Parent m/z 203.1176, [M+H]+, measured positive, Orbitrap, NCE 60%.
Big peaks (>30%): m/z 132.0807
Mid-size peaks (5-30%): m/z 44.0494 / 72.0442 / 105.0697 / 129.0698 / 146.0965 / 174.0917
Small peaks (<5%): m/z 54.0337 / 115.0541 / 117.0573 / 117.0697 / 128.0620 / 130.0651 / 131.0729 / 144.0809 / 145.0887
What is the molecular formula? C12H14N2O. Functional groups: lactam; secondary amine; benzene ring; piperazine. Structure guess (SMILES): O=C1CNCC2c3ccccc3CCN12. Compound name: L-Praziquanamine.
